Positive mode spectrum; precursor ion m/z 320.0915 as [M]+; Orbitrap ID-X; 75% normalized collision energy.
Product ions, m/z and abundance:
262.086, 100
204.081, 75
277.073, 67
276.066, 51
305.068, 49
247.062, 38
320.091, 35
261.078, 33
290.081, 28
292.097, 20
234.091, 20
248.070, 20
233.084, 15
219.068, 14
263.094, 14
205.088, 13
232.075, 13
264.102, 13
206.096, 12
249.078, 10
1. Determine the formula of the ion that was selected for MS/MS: C19H14NO4+
2. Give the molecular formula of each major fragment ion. 305.068 C18H11NO4+; 277.073 C17H11NO3+; 276.066 C17H10NO3+; 262.086 C17H12NO2+; 204.081 C15H10N+
3. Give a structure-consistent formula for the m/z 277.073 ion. C17H11NO3+
4. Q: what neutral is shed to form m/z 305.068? CH3
5. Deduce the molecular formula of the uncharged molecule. C19H14NO4+
6. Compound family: Alkaloids and derivatives > Protoberberine alkaloids and derivatives
7. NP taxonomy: Alkaloids > Tyrosine alkaloids > Protoberberine alkaloids
8. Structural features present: benzene ring; pyridine
9. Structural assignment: c1c2c(cc3c1OCO3)-c1cc3cc4c(cc3c[n+]1CC2)OCO4
10. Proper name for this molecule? Pseudocoptisine
11. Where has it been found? Thalictrum przewalskii
